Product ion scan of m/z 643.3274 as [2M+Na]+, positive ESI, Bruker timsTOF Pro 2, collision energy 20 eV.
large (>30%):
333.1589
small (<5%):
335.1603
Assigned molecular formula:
C16H23FN2O3
